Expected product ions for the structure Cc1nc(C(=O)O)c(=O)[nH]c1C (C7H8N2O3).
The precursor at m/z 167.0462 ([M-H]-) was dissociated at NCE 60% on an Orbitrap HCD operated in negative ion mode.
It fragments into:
41.998 / 100; 54.034 / 13;
95.061 / 16; 123.056 / 52
